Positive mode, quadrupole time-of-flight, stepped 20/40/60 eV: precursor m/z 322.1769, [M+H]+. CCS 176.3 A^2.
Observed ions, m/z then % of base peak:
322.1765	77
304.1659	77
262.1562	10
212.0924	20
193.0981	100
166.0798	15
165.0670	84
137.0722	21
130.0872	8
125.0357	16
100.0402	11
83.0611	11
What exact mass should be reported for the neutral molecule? 321.1689
Formulas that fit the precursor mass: C9H20F5N7 (-1.3 ppm), C17H19N7 (-1.8 ppm), C16H23N3O4 (+2.4 ppm), C14H28FN3S2 (-3.9 ppm), C13H24F5NO2 (-9.6 ppm); 25 CHNOPSFCl formulas within 10 ppm
Which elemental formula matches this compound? C16H23N3O4
Which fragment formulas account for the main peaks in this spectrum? 304.1659 C16H22N3O3+, 193.0981 C10H13N2O2+, 165.0670 C8H9N2O2+, 137.0722 C7H9N2O+, 125.0357 C5H5N2O2+
Can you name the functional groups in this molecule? carboxylic acid, amide, pyrrolidine
Identify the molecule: 2-{1-[3-(3-cyclopentyl-1,2,4-oxadiazol-5-yl)propanoyl]pyrrolidin-2-yl}acetic acid
Putative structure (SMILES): O=C(O)CC1CCCN1C(=O)CCc1nc(C2CCCC2)no1
